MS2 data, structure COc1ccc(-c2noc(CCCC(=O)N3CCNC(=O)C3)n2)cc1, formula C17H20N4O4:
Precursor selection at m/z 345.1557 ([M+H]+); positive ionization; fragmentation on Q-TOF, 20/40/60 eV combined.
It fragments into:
99.056,0.27 = C4H7N2O+ / 101.072,0.04 = C4H9N2O+ / 112.076,0.09 = C6H10NO+ / 140.071,0.02 = C7H10NO2+ / 141.103,0.06 = C7H13N2O+ / 149.072,0.03 = C8H9N2O+ / 169.098,1.00 = C8H13N2O2+ / 197.093,0.97
Ion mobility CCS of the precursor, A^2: 184.8
